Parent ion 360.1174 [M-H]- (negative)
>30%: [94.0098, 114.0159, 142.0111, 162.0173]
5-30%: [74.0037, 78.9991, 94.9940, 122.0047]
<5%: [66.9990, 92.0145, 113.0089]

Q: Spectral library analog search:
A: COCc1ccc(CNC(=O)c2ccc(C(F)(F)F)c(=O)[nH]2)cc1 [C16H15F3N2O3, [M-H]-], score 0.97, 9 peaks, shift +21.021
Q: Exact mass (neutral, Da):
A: 361.1249
Q: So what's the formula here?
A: C15H18F3N3O4
Q: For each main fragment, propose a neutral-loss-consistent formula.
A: 162.0173 C6H3F3NO-; 142.0111 C6H2F2NO-; 122.0047 C6HFNO-; 114.0159 C5H2F2N-; 74.0037 C5N-
Q: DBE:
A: 7
Q: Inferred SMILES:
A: FC(F)(F)c1ccc(C(=O)N2CCCC2(COC)C(=O)NC)[nH]c1=O
Q: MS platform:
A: Bruker timsTOF Pro 2
Q: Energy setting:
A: 60 eV
Q: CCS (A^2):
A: 174.2
